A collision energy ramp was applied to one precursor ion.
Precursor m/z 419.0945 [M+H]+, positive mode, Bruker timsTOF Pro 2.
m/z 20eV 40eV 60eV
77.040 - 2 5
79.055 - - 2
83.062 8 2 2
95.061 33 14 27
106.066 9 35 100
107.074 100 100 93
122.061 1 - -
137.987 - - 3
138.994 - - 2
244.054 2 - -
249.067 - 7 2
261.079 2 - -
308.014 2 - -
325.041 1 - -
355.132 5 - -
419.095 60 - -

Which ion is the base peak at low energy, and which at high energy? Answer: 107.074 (C7H9N+) and 106.066 (C7H8N+), respectively.
FORMULA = C19H19ClN4O3S
SMILES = Cc1n[nH]cc1CNC(=O)c1cc(S(=O)(=O)N(C)c2ccccc2)ccc1Cl
